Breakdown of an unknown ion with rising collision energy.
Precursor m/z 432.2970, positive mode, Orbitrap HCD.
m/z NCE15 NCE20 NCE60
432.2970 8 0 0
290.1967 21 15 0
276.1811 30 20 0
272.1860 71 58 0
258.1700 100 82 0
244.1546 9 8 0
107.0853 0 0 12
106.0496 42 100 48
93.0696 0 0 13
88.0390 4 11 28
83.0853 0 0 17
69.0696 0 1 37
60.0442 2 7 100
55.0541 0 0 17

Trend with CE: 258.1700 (C13H24NO4+) dominant early, 60.0442 (C2H6NO+) dominant late.
Which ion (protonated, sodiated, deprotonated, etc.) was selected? [M+H]+. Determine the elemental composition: C22H41NO7. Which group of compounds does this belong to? Amino acids, peptides, and analogues. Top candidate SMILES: C(CC(O)CC(=O)OC(CCCCC(C)C)CC(=O)NC(CO)C(=O)O)C(C)CC.
